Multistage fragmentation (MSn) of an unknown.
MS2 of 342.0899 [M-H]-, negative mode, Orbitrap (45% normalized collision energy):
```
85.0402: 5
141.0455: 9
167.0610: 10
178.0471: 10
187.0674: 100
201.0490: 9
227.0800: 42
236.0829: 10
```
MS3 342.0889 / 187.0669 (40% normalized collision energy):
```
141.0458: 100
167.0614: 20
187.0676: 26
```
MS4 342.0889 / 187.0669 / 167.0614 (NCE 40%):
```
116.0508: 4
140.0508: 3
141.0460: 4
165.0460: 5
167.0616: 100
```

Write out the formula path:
C15H15F3N3OS-, minus C4H7F2NOS gives C11H8FN2-, minus FH gives C11H7N2-
formula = C15H16F3N3OS
smiles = O=C(NCCc1c(C(F)(F)F)[nH]c2ccccc12)C1CSCN1
